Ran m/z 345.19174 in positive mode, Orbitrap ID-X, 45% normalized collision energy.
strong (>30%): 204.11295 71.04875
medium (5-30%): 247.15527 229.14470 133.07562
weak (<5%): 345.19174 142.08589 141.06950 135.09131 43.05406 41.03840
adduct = [M+H]+
candidate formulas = C18H24N4O3 (-1.1 ppm), C12H25N8O2P (+1.9 ppm), C10H26ClFN8O2 (-1.9 ppm), C13H27F3N4OS (-3.8 ppm), C11H29FN6OS2 (+4.7 ppm); 23 CHNOPSFCl formulas within 5 ppm
formula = C18H24N4O3
fragments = 247.15527 C13H19N4O+; 229.14470 C13H17N4+; 204.11295 C11H14N3O+; 133.07562 C8H9N2+; 71.04875 C4H7O+
smiles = Cc1cc(C(=O)N2CCN(C(=O)C3CCCO3)CC2)nc(C2CC2)n1
